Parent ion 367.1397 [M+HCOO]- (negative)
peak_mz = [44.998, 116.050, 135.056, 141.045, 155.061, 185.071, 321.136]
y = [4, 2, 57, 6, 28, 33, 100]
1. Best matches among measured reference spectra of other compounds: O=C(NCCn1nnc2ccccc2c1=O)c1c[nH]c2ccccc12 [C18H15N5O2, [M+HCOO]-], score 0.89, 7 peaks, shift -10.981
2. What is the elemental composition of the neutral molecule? C18H18N4O2
3. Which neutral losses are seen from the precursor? CH2O2 (formic acid from the adduct) to 321.136
4. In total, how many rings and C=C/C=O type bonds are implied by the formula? 12
5. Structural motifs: amide; benzene ring; indole; pyrimidine
6. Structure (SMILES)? O=C(NCCn1cnc(C2CC2)cc1=O)c1ccc2cc[nH]c2c1
7. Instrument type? Orbitrap ID-X
8. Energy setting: stepped or merged NCE 15/20/60
